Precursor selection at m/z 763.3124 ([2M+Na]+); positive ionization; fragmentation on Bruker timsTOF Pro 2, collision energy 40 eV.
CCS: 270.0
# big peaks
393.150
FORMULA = C20H20F2N4O
FRAGMENTS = 393.150 C20H20F2N4NaO+
RDBE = 12
